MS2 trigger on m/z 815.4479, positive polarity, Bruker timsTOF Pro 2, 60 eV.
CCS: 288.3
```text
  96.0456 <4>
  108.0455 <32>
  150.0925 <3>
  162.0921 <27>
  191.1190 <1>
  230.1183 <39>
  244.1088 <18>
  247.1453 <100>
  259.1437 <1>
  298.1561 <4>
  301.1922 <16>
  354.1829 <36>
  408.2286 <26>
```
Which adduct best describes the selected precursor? [2M+H]+. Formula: C24H29N3O3. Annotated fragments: 408.2286 C24H30N3O3+; 354.1829 C20H24N3O3+; 247.1453 C14H19N2O2+; 244.1088 C13H14N3O2+; 230.1183 C14H16NO2+; 162.0921 C10H12NO+; 108.0455 C6H6NO+; 96.0456 C5H6NO+. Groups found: amide; benzene ring; pyridine. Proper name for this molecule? 3-cyclohexaneamido-N-{[6-(cyclopropylmethoxy)pyridin-3-yl]methyl}benzamide. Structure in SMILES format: O=C(NCc1ccc(OCC2CC2)nc1)c1cccc(NC(=O)C2CCCCC2)c1.
